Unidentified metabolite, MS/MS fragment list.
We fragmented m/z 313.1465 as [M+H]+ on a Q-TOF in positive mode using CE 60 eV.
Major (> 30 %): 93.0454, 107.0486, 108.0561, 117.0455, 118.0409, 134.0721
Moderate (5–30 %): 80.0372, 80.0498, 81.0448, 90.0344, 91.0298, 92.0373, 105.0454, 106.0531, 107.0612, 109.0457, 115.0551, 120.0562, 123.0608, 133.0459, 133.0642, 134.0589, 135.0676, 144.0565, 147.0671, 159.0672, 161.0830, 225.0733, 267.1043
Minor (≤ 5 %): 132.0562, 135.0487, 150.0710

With [M+H]+ as the ion type, we get M = 313.1465 - 1.0073 = 312.1392.
For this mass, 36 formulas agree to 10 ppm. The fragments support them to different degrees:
C14H18F2N4O2 -1.8 ppm, 100%
C17H17FN4O +1.9 ppm, 100%
C10H14F2N10 +6.8 ppm, 100%
Fragment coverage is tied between C17H17FN4O and C10H14F2N10; the assignment is C17H17FN4O (+1.9 ppm, RDBE 11).
Formulas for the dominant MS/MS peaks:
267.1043 C15H12FN4+, loss of C2H6O
150.0710 C9H9FN+, loss of C8H9N3O
135.0487 C8H6FN+, loss of C9H12N3O
133.0642 C9H9O+, loss of C8H9FN4
133.0459 C9H6F+, loss of C8H12N4O
123.0608 C8H8F+, loss of C9H10N4O
109.0457 C7H6F+, loss of C10H12N4O; fluorobenzyl
Each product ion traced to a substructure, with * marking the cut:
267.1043 *C(CN(*)c1ncnc2[nH]ccc12)c1ccc(F)c(C)c1
133.0459 *CC(*)c1ccc(F)c(C)c1
123.0608 *C(*)c1ccc(F)c(C)c1
109.0457 *c1ccc(F)c(C)c1
Everything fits Cc1cc(C2CN(c3ncnc4[nH]ccc34)CCO2)ccc1F, a C17H17FN4O molecule.
